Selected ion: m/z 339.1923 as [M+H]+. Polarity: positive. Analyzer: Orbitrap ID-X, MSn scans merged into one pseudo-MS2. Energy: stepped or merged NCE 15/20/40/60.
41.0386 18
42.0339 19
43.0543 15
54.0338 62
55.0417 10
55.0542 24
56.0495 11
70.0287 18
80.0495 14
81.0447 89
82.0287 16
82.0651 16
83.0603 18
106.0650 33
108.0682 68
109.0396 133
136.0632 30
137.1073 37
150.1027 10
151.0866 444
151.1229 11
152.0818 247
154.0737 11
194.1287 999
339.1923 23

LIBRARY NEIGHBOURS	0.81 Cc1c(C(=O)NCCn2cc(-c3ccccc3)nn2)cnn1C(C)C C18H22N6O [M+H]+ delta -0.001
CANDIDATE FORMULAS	C18H30N2S2 (-0.1 ppm), C14H27FN2O6 (-0.9 ppm), C18H22N6O (-1.4 ppm), C16H32FO2PS (+1.6 ppm), C15H31FN2OS2 (-3.4 ppm); 18 CHNOPSFCl formulas within 5 ppm
FORMULA	C18H22N6O
PRECURSOR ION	C18H23N6O+
FRAGMENTS	194.1287 C10H16N3O+; 152.0818 C7H10N3O+; 151.0866 C8H11N2O+
SMILES	CC(C)c1cc(C(=O)NCCn2cc(-c3ccccc3)nn2)n(C)n1
